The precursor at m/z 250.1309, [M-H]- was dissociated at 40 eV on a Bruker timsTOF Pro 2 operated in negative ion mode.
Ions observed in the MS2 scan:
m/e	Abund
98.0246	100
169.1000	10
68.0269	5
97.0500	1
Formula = C11H17N5O2
Smiles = CC(C)N1CC(C(=O)NCc2c[nH]nn2)CC1=O
